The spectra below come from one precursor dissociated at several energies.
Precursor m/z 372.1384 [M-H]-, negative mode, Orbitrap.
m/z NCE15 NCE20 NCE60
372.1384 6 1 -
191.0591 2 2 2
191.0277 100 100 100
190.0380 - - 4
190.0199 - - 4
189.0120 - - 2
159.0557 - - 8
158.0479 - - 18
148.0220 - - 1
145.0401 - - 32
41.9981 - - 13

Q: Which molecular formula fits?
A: C19H23N3O3S
Q: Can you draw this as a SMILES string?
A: O=C(CCSCc1nc(=O)c2ccccc2[nH]1)N1C2CCC1CC(O)C2
Q: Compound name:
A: 2-{[(3-{3-hydroxy-8-azabicyclo[3.2.1]octan-8-yl}-3-oxopropyl)sulfanyl]methyl}-3,4-dihydroquinazolin-4-one
